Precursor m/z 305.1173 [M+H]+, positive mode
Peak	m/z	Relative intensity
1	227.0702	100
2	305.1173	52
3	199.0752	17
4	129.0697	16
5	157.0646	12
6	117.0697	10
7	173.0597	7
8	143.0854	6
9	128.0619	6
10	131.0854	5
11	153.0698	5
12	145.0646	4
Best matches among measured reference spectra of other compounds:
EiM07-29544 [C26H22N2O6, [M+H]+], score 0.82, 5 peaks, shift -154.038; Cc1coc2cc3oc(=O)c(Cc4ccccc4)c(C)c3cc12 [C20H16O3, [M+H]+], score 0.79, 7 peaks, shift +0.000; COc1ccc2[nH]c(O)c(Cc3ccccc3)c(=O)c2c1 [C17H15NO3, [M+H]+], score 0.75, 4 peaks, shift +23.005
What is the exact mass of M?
304.1099
Give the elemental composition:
C20H16O3
Fragment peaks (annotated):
227.0702 C14H11O3+, 199.0752 C13H11O2+, 173.0597 C11H9O2+, 157.0646 C11H9O+, 153.0698 C12H9+
Tentative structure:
C1Cc2ccccc2-c2c1oc(=O)c(Cc1ccccc1)c2O
Instrument:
Orbitrap ID-X
CE:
NCE 20/30/60 merged
